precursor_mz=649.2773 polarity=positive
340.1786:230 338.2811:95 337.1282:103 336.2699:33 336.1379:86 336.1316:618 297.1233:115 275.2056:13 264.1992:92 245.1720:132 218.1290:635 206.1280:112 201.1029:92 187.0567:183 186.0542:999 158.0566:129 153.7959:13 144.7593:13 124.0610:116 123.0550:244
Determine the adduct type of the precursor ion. [2M+Na]+
Molecular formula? C17H19N3O3
Composition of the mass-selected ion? C34H38N6NaO6+
Fragmentation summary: 336.1316 C17H19N3NaO3+; 186.0542 C11H8NO2+; 123.0550 C6H7N2O+
Report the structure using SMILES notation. Cc1nc(C(=O)N2CC(C)C(C(N)=O)C2)c(-c2ccccc2)o1
Which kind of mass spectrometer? Bruker timsTOF Pro 2
Energy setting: 60 eV
CCS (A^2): 254.4
